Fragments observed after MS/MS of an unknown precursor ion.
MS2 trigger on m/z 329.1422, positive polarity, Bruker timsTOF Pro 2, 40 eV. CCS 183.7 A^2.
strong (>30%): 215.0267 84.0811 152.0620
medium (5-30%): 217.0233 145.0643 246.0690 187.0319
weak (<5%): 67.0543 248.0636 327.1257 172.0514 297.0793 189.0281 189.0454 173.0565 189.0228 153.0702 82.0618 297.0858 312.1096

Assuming [M+H]+, subtracting the adduct gives 329.1422 - 1.0073 = 328.1349 Da for the neutral.
My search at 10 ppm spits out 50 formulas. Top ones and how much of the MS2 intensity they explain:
C14H18F2N4O3 +0.7 ppm, 86%
C15H22FN2O3P -0.9 ppm, 87%
C19H21ClN2O +2.1 ppm, 86%
C17H20N4OS -2.6 ppm, 87%
C18H21N2O2P +2.6 ppm, 85%
Peak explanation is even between C19H21ClN2O and C17H20N4OS. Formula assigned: C19H21ClN2O (+2.1 ppm, RDBE 10).
Sub-formulas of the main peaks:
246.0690 C14H13ClNO+, loss of C5H9N
215.0267 C13H8ClO+, loss of C6H14N2
187.0319 C12H8Cl+, loss of C7H14N2O
152.0620 C12H8+, loss of C7H14ClN2O
84.0811 C5H10N+, loss of C14H12ClNO; tetrahydropyridinium (piperidine type)
67.0543 C5H7+, loss of C14H15ClN2O
Each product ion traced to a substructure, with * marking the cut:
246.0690 *N(C)C(=O)c1cc(-c2ccccc2)ccc1Cl
215.0267 *C(=O)c1cc(-c2ccccc2)ccc1Cl
187.0319 *c1cc(-c2ccccc2)ccc1Cl
152.0620 *c1ccc(-c2ccccc2)cc1*
The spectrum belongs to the C19H21ClN2O compound CN(C(=O)c1cc(-c2ccccc2)ccc1Cl)C1CCNCC1.
